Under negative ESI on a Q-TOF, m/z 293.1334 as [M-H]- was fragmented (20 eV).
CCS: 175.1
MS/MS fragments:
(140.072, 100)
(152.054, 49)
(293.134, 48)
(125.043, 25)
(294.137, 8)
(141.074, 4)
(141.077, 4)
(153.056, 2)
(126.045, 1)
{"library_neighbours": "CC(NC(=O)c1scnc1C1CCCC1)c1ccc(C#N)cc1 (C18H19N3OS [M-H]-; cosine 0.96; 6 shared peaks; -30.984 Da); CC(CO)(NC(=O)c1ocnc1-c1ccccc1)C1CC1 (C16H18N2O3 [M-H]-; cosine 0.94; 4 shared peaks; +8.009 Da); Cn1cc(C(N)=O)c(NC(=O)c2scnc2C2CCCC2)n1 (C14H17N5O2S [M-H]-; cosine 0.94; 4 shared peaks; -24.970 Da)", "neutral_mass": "294.1402", "candidate_formulas": "C13H16F2N6 (+0.8 ppm), C15H22N2O2S (+1.6 ppm), C17H23ClO2 (+6.9 ppm), C17H20F2O2 (-8.4 ppm); 26 CHNOPSFCl formulas within 10 ppm", "formula": "C15H22N2O2S", "groups": "amide, alcohol, thiazole", "smiles": "O=C(NCC(O)C1CCC1)c1scnc1C1CCCC1"}
